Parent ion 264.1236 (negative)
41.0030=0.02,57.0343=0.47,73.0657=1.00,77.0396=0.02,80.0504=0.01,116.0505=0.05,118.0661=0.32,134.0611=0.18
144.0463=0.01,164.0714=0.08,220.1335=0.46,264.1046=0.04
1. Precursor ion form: [M-H]-
2. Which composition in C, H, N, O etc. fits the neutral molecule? C14H19NO4
3. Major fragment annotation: 220.1335 C13H18NO2-, 73.0657 C4H9O-, 57.0343 C3H5O-
4. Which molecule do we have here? boc-d-n-me-phg-oh
5. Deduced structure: CN(C(=O)OC(C)(C)C)C(C(=O)O)c1ccccc1
6. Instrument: Orbitrap ID-X, MSn scans merged into one pseudo-MS2
7. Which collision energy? merged NCE 15/20/40/60
